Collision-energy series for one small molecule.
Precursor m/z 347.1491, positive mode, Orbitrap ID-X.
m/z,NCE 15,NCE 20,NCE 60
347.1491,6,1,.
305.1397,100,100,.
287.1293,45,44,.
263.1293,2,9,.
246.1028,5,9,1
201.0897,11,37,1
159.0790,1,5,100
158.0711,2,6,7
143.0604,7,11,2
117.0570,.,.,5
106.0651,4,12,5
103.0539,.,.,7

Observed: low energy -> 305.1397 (C18H17N4O+) base peak; high energy -> 159.0790 (C9H9N3+) base peak.
Adduct	[M+H]+
Formula	C20H18N4O2
Smiles	CC(=O)N1c2nc(-c3ccccc3)cn2N(C(C)=O)C1c1ccccc1
